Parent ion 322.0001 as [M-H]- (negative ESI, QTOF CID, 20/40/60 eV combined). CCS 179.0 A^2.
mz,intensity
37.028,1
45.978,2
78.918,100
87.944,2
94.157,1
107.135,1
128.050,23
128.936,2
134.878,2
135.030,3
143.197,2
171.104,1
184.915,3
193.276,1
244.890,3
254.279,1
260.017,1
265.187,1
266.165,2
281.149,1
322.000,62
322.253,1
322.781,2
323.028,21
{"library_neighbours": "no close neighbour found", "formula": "C13H11BrFN3O", "fragments": "128.050 C9H6N-, 78.918 Br-", "groups": "amide; benzene ring; pyrazole; aryl fluoride; aryl bromide", "smiles": "O=C(NC1CC1c1ccc(Br)c(F)c1)c1cn[nH]c1", "name": "N-[(1R,2S)-2-(4-bromo-3-fluorophenyl)cyclopropyl]-1H-pyrazole-4-carboxamide"}
